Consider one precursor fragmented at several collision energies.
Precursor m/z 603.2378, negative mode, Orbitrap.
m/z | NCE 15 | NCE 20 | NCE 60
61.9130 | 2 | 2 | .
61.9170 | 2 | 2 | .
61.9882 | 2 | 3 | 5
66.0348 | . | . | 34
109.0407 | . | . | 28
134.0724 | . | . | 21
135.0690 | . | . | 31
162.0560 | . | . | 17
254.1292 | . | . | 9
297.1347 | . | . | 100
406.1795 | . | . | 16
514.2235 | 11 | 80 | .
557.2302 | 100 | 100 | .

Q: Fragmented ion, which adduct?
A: [M+HCOO]-
Q: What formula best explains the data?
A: C30H31FN6O4
Q: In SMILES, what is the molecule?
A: COc1c(C)cc(NC(=O)c2nn(Cc3ccc(F)cc3)c3c2CN(C(=O)c2ccc[nH]2)CC3(C)C(N)=O)cc1C
